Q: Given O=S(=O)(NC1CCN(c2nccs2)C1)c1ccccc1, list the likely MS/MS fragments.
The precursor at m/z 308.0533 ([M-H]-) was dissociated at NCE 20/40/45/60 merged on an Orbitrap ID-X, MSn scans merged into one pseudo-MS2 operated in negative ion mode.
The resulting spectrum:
strong (>30%): 308.0531 [C13H14N3O2S2-] 196.0433 [C9H10NO2S-] 156.0122 [C6H6NO2S-] 141.0013 [C6H5O2S-] 92.0505 63.9623 [O2S-]
medium (5-30%): 78.9733 [HNO2S-] 64.9700 [HO2S-]
